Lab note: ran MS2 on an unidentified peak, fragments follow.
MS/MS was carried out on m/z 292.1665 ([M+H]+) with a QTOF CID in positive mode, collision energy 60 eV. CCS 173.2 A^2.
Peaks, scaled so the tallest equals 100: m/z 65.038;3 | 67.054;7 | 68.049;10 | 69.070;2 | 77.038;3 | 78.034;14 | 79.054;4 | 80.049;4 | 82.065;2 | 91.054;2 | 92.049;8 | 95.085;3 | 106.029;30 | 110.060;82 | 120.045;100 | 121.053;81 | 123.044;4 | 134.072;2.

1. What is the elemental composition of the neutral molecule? C15H21N3O3
2. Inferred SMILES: Cc1cc(-c2nnc(NCC3(C)CCOCC3)o2)c(C)o1
3. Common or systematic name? 5-(2,5-dimethylfuran-3-yl)-N-[(4-methyloxan-4-yl)methyl]-1,3,4-oxadiazol-2-amine
